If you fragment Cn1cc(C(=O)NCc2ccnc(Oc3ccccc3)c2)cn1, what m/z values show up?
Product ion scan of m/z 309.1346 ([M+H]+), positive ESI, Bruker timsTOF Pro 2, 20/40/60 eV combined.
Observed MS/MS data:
109.0402	77	C5H5N2O+
156.0814	6	C11H10N+
172.0764	5	C11H10NO+
184.0764	3	C12H10NO+
185.0837	3	C10H9N4+
199.0873	5	C12H11N2O+
200.0938	2	C12H12N2O+
309.1354	100	C17H17N4O2+
